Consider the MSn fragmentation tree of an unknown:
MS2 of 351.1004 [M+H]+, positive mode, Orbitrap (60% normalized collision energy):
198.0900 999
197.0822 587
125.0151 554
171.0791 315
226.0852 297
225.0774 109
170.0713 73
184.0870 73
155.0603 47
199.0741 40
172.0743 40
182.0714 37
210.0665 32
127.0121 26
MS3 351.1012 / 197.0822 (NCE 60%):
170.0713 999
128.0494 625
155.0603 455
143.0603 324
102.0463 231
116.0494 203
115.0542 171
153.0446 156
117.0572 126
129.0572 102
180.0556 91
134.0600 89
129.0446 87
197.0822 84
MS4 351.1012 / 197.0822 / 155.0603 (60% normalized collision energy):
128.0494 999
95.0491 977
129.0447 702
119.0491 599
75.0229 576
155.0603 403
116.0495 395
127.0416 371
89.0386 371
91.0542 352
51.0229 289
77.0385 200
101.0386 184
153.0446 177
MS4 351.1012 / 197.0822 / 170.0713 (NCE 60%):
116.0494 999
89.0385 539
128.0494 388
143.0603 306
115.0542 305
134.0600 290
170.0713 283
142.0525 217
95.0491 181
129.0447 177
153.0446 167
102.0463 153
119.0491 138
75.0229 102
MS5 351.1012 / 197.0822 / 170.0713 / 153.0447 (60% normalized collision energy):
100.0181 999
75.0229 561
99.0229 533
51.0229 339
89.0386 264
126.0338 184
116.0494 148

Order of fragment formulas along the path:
C19H16ClN4O+, minus C8H7ClO gives C11H9N4+, minus CH2N2 gives C10H7N2+
C19H16ClN4O+, minus C8H7ClO gives C11H9N4+, minus CHN gives C10H8N3+, minus H3N gives C10H5N2+
{"formula": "C19H15ClN4O", "smiles": "Nc1n[nH]c2cc(-c3ccc(=O)n(Cc4cccc(Cl)c4)c3)ccc12"}
